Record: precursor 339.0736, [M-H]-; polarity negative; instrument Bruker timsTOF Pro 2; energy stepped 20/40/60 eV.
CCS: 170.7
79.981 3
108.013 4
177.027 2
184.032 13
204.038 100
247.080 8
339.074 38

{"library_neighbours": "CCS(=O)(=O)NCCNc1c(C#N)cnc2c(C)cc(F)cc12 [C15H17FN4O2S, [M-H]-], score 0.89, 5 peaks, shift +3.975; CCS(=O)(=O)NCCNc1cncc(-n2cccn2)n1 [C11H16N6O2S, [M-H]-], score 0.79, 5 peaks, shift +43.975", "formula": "C14H14F2N4O2S", "fragments": "247.080 C12H9F2N4-; 204.038 C10H4F2N3-; 184.032 C10H3FN3-; 108.013 C2H6NO2S-", "groups": "nitrile, sulfonamide, benzene ring, pyridine, aryl fluoride", "smiles": "CCS(=O)(=O)NCCNc1c(C#N)cnc2c(F)cc(F)cc12", "name": "N-{2-[(3-cyano-6,8-difluoroquinolin-4-yl)amino]ethyl}ethane-1-sulfonamide"}
